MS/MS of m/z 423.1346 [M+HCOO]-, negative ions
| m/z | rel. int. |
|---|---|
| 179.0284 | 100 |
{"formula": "C17H22N4O4S", "precursor_ion": "C18H23N4O6S-", "fragments": "179.0284 C8H7N2OS-", "rdbe": "9", "smiles": "Cc1sc2ncn(CCC(=O)N3CCC(O)(C(N)=O)CC3)c(=O)c2c1C", "instrument": "Bruker timsTOF Pro 2", "collision_energy": "20/40/60 eV combined", "ccs": "200.8"}
